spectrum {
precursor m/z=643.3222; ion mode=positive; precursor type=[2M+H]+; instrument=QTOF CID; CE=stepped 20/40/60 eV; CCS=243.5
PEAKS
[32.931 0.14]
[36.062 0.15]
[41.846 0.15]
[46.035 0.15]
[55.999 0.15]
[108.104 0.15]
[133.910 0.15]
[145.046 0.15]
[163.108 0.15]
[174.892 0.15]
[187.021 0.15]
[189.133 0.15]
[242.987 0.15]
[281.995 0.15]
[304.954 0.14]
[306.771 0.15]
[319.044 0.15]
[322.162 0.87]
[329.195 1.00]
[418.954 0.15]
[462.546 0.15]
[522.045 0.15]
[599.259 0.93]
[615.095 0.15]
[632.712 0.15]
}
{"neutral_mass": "321.1576", "formula": "C17H23NO5", "fragments": "322.162 C17H24NO5+", "smiles": "CC(C)Oc1ccc(C(=O)O)cc1NC(=O)CC1CCCCO1"}
